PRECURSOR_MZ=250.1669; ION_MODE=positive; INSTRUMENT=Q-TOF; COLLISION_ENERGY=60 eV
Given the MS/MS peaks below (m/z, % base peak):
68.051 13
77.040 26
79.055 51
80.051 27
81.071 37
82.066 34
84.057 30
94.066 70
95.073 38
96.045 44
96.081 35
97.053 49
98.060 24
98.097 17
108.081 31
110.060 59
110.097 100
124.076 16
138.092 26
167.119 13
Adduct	[M+H]+
Formula	C12H19N5O
Groups	lactam; tertiary amine; piperidine
Smiles	C1CCN(Cc2cnnn2C)C2CN(C)C(=O)C12
